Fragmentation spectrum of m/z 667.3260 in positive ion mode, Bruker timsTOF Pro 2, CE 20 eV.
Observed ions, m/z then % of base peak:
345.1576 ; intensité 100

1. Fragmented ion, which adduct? [2M+Na]+
2. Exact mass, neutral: 322.1681
3. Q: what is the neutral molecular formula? C20H22N2O2
4. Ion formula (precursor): C40H44N4NaO4+
5. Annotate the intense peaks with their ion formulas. 345.1576 C20H22N2NaO2+
